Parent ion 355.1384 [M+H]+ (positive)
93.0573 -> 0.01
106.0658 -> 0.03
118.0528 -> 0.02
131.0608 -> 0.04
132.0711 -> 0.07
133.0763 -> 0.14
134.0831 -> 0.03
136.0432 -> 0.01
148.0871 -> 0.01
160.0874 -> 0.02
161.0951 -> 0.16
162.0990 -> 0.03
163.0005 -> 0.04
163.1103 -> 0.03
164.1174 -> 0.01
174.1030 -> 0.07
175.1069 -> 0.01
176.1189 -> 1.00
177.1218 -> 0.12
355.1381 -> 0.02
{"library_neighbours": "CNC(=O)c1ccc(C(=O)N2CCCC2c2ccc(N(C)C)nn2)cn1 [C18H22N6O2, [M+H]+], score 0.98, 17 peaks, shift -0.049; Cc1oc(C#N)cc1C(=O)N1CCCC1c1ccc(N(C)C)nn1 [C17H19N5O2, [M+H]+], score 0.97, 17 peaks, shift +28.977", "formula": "C16H17F3N4O2", "fragments": "174.1030 C10H12N3+, 163.0005 C6H2F3O2+, 133.0763 C8H9N2+", "smiles": "FC(F)(F)c1occc1C(=O)N1CCCC1c1ccc(N(C)C)nn1", "instrument": "Bruker timsTOF Pro 2", "collision_energy": "40 eV", "ccs": "175.1"}
